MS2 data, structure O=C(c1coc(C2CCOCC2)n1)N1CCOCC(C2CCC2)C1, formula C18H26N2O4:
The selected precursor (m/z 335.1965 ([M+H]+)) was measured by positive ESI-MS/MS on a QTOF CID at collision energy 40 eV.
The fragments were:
Abundant, 30-100%: [180.0663 / 223.1082]
Less abundant, 5-30%: [95.0857 / 124.0761 / 150.0556 / 152.0711 / 179.0817 / 224.0973]
Collision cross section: 184.8
